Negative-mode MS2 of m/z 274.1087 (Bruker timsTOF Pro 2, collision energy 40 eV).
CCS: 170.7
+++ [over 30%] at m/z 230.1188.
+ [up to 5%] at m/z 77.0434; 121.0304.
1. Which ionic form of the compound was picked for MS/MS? [M-H]-
2. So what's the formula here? C15H17NO4
3. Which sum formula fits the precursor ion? C15H16NO4-
4. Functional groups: carboxylic acid; amide; benzene ring; morpholine
5. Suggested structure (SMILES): O=C(O)c1cccc(C(=O)N2CCOC3CCCC32)c1
6. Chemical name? 3-{octahydrocyclopenta[b][1,4]oxazine-4-carbonyl}benzoic acid
